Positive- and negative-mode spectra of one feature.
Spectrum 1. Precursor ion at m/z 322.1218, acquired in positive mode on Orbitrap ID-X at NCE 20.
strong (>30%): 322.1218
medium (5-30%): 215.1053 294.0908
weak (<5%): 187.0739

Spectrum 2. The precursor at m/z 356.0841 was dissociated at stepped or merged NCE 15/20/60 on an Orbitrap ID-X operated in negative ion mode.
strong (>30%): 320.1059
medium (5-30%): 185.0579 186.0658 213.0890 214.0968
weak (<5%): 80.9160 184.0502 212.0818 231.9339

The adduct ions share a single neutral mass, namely 321.1145 from 322.1218 as [M+H]+; 321.1147 from 356.0841 as [M+Cl]-.
- Elemental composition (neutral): C15H19N3O3S
- Which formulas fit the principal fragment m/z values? from the [M+H]+ precursor, 294.0908 C13H16N3O3S+; 215.1053 C12H13N3O+
- Translate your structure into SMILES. CCCS(=O)(=O)Nc1cccc(-c2ccc(OCC)nn2)c1
